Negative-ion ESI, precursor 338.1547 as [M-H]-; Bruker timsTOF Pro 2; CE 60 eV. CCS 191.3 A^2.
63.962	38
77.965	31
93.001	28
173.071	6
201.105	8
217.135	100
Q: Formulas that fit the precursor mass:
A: C16H25N3O3S (+0.9 ppm), C14H27FNO5P (+2.6 ppm), C12H24F2N5O2P (-4.7 ppm); 40 CHNOPSFCl formulas within 10 ppm
Q: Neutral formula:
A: C16H25N3O3S
Q: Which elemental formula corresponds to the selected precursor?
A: C16H24N3O3S-
Q: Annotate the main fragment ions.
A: 217.135 C13H17N2O-, 201.105 C12H13N2O-, 93.001 C2H5O2S-, 77.965 NO2S-, 63.962 O2S-
Q: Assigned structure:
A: CCS(=O)(=O)NCc1ccc(C(=O)N2CCNC(C)(C)C2)cc1
Q: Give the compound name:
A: N-{[4-(3,3-dimethylpiperazine-1-carbonyl)phenyl]methyl}ethane-1-sulfonamide
